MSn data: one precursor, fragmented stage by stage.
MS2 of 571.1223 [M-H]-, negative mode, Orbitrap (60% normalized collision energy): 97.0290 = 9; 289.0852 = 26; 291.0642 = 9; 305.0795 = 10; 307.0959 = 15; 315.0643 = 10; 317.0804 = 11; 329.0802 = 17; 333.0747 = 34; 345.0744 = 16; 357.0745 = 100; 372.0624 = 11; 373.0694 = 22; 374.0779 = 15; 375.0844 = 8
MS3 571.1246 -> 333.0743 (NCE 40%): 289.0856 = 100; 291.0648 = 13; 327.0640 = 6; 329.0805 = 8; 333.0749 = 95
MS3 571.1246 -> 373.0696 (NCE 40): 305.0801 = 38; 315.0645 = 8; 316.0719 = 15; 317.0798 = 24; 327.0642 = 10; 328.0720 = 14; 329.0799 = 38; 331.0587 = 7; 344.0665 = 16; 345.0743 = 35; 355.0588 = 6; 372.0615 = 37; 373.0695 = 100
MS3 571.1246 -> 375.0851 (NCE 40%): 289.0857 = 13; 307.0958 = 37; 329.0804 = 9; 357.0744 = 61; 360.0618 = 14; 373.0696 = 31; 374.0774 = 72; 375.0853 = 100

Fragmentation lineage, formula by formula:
C31H23O11- -(C11H10O6)-> C20H13O5-
C31H23O11- -(C9H10O5)-> C22H13O6-
C31H23O11- -(C9H8O5)-> C22H15O6-
{"formula": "C31H24O11", "smiles": "COC(=O)C12Oc3cc4c(c(O)c3C(O)=C1C(=O)CCC2O)C1C=CC2(C4)C(=O)c3cc(C)cc(O)c3C(O)=C2C1=O", "name": "Xanthoquinodin A1", "main_family": "Chaetomiaceae"}
